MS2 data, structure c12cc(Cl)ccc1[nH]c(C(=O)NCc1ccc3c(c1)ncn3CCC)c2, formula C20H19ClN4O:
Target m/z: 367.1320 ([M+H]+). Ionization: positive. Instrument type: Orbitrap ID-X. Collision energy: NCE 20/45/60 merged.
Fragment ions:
> 30 %: 367.132 [C20H20ClN4O+] / 190.134 [C11H16N3+] / 148.087 [C8H10N3+]
5–30 %: 131.060 [C8H7N2+] / 173.107 [C11H13N2+] / 174.066 [C9H8N3O+]
≤ 5 %: 216.113 [C12H14N3O+] / 119.060 [C7H7N2+] / 132.068 [C8H8N2+]
